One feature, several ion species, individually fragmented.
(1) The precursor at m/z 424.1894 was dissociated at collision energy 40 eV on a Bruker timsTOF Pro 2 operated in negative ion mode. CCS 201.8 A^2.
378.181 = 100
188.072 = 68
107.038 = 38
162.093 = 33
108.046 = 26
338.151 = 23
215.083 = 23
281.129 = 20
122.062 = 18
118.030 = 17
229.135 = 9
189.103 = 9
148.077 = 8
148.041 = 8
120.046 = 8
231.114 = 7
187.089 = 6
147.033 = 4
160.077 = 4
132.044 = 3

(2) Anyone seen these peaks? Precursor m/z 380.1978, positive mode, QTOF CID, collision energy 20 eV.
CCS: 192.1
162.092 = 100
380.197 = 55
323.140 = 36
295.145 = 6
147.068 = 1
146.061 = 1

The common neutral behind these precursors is 379.1912 from 424.1894 as [M+HCOO]-; 379.1905 from 380.1978 as [M+H]+.
Formula	C22H25N3O3
Fragments	from the [M+HCOO]- precursor, 378.181 C22H24N3O3-, 188.072 C11H10NO2-, 162.093 C10H12NO-, 108.046 C6H6NO-, 107.038 C6H5NO-
Smiles	c1ccc(CNC(=O)CN2c3ccccc3OCC2C)cc1C(=O)NC1CC1
Name	N-cyclopropyl-3-{[2-(3-methyl-3,4-dihydro-2H-1,4-benzoxazin-4-yl)acetamido]methyl}benzamide
